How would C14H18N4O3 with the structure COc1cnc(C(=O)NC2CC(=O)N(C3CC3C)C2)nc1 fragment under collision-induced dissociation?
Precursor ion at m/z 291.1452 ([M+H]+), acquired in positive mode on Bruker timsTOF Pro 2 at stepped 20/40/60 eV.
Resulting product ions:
TALL (over 30%) | 110.097 [C7H12N+], 138.092 [C8H12NO+]
MEDIUM (5 to 30%) | 84.045 [C4H6NO+], 96.045 [C5H6NO+], 109.040 [C5H5N2O+], 137.035 [C6H5N2O2+], 154.062 [C6H8N3O2+]
SHORT (up to 5%) | 291.146 [C14H19N4O3+]
